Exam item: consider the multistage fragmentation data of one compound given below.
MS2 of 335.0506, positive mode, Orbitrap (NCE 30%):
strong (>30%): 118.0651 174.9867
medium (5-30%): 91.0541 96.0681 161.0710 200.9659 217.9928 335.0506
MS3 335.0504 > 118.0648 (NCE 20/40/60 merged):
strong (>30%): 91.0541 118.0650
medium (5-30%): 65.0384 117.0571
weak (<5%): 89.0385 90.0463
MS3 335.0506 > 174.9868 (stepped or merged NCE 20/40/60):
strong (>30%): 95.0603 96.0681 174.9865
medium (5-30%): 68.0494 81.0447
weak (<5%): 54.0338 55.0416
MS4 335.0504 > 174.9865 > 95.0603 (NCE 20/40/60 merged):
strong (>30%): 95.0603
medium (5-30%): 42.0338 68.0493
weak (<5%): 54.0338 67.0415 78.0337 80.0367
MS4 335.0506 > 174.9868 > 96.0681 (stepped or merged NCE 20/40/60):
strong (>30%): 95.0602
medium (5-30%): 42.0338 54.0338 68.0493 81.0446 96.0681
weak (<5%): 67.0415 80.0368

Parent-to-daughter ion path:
C14H16BrN4O+ -(C6H8BrN3O)-> C8H8N+
C14H16BrN4O+ -(C9H8N2O)-> C5H8BrN2+ -(BrH)-> C5H7N2+
C14H16BrN4O+ -(C9H8N2O)-> C5H8BrN2+ -(Br)-> C5H8N2+
ADDUCT	[M+H]+
FORMULA	C14H15BrN4O
NAME	4-bromo-1,3-dimethyl-N'-(2-methylbenzylidene)-1H-pyrazole-5-carbohydrazide
SMILES	Cc1ccccc1C=NNC(=O)c1c(Br)c(C)nn1C
